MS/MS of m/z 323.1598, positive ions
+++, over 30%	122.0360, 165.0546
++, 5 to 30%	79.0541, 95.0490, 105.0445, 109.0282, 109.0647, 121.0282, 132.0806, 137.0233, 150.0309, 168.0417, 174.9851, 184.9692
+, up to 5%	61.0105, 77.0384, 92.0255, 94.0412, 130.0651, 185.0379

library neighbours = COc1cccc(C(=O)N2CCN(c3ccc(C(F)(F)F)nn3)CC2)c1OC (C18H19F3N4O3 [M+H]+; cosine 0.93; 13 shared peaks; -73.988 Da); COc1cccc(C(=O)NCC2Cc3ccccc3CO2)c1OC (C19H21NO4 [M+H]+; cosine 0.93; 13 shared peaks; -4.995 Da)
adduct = [M+H]+
neutral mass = 322.1529
formula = C16H22N2O5
smiles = COc1cccc(C(=O)N2CCN(C(C)C(=O)O)CC2)c1OC
instrument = Orbitrap ID-X
collision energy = NCE 60%
